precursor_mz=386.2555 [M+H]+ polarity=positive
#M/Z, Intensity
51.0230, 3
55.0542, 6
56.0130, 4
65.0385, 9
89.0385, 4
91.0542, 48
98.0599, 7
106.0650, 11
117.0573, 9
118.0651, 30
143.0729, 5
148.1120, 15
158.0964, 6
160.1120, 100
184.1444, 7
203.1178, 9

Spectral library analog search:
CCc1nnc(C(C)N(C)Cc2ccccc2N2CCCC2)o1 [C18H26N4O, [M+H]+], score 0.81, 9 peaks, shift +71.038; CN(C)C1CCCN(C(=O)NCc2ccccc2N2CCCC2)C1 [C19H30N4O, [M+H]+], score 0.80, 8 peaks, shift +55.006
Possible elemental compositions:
C13H33ClFN9O (+0.4 ppm), C21H31N5O2 (+1.2 ppm), C18H32FN5O3 (-1.8 ppm), C16H32ClN9 (+3.4 ppm), C20H36ClN3O2 (-3.6 ppm); 16 CHNOPSFCl formulas within 5 ppm
Predicted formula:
C21H31N5O2
Parent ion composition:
C21H32N5O2+
Any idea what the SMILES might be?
C1CCCN1C(=O)N1CCN(C(=O)NCc2ccccc2N2CCCC2)CC1
Instrument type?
Orbitrap ID-X, MSn scans merged into one pseudo-MS2
CE:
NCE 20/30/40/60 merged
